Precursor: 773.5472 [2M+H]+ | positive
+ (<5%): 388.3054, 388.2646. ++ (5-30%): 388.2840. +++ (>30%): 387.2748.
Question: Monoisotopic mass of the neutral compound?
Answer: 386.2682
Question: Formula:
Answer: C22H34N4O2
Question: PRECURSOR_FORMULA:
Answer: C44H69N8O4+
Question: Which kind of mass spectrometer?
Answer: Bruker timsTOF Pro 2
Question: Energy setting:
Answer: 20 eV
Question: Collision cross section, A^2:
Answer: 286.6
